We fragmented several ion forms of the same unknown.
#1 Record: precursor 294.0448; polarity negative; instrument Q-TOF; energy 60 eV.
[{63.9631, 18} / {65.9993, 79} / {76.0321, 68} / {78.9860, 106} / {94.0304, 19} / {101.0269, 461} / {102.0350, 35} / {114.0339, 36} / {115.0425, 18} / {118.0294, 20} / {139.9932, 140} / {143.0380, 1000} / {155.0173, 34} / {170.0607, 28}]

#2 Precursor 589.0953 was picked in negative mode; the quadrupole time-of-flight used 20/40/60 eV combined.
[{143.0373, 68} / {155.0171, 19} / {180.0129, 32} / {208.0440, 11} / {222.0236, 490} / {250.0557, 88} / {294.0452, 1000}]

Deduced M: 295.0521 from 294.0448 as [M-H]-, 295.0513 from 589.0953 as [2M-H]-.
Give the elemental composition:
C13H13NO5S
What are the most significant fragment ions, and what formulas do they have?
from the [2M-H]- precursor, 294.0452 C13H12NO5S-, 222.0236 C10H8NO3S-, 180.0129 C8H6NO2S-
What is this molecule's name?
3-[5-(4-methanesulfonylphenyl)-1,3-oxazol-2-yl]propanoic acid
Compound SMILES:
CS(=O)(=O)c1ccc(-c2cnc(CCC(=O)O)o2)cc1
